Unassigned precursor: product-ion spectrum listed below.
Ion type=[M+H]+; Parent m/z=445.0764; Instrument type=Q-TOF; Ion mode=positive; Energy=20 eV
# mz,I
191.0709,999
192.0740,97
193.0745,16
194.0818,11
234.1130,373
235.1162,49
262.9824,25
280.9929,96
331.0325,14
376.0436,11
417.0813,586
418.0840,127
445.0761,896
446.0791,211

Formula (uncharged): C21H21BrN2O4
Best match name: 3-(4-bromophenyl)-4-[3-methoxy-4-(prop-2-en-1-yloxy)benzoyl]piperazin-2-one
Putative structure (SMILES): C1(=O)NCCN(C(=O)c2ccc(OCC=C)c(OC)c2)C1c1ccc(Br)cc1
